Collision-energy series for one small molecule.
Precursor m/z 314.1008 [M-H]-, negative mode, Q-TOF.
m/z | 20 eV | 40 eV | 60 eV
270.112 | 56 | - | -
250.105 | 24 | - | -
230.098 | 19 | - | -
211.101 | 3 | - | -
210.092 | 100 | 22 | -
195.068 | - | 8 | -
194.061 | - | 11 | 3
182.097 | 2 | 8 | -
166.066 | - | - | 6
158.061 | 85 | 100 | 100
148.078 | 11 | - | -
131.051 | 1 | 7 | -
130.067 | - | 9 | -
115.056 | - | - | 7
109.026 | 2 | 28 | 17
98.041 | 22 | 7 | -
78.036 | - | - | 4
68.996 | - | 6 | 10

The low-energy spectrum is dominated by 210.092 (C14H12NO-), the high-energy spectrum by 158.061 (C10H8NO-).
fragments	270.112 C14H15F3NO-; 230.098 C14H13FNO-; 210.092 C14H12NO-; 194.061 C13H8NO-; 158.061 C10H8NO-; 109.026 C4H4F3-; 68.996 CF3-
formula	C15H16F3NO3
smiles	CCc1ccccc1C(=O)N1CCC(C(=O)O)(C(F)(F)F)C1
